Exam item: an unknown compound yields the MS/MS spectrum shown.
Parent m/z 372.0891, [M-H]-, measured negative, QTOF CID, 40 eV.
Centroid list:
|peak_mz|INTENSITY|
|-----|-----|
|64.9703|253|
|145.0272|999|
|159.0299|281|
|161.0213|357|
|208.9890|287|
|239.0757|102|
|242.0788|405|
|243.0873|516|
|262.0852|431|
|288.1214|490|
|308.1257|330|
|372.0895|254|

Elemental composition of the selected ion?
C17H17F3NO3S-
Neutral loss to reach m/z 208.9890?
C10H13NO
What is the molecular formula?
C17H18F3NO3S
Calculate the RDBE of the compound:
8
What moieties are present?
sulfonamide; benzene ring; trifluoromethyl
Chemical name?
N-{[4-(ethoxymethyl)phenyl]methyl}-4-(trifluoromethyl)benzene-1-sulfonamide
Best-matching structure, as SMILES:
CCOCc1ccc(CNS(=O)(=O)c2ccc(C(F)(F)F)cc2)cc1
